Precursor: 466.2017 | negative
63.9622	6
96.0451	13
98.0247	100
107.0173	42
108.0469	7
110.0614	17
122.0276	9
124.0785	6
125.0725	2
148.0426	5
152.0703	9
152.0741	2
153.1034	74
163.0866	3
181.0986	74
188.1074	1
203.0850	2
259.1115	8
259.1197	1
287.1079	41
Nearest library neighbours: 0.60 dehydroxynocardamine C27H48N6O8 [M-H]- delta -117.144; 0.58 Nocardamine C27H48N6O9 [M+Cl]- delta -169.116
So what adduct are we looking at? [M+HCOO]-
Neutral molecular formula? C21H31N3O4S
Assigned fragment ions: 181.0986 C9H13N2O2-; 153.1034 C8H13N2O-; 152.0703 C8H10NO2-; 122.0276 C3H8NO2S-; 110.0614 C6H8NO-; 107.0173 C3H7O2S-; 98.0247 C4H4NO2-; 96.0451 C5H6NO-
Assign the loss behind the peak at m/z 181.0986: C13H19NO4S
Putative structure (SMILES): c1ccc(N2CC(C(=O)NC3CCN(S(=O)(=O)CCC)CC3)CC2=O)c(CC)c1
MS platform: Bruker timsTOF Pro 2
CE: 60 eV
CCS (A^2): 213.8
